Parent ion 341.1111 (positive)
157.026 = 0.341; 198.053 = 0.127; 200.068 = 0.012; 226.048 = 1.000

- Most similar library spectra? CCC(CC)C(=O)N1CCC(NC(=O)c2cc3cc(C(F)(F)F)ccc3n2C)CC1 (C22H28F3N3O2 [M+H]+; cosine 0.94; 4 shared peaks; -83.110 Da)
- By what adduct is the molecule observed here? [M+H]+
- Based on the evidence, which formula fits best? C16H15F3N2O3
- Write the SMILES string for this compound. Cn1c(C(=O)N(CC(=O)O)C2CC2)cc2cc(C(F)(F)F)ccc21
- Which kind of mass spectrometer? Bruker timsTOF Pro 2
- Collision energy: 40 eV
- CCS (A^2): 244.9
